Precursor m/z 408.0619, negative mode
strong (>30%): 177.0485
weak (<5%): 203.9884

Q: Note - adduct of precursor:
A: [M-H]-
Q: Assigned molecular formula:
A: C18H20ClN3O2S2
Q: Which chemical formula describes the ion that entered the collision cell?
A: C18H19ClN3O2S2-
Q: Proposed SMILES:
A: Cc1nn(CCNS(=O)(=O)c2cccc(Cl)c2C)c(C)c1-c1ccsc1
Q: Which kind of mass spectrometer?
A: Orbitrap ID-X
Q: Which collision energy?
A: NCE 60%
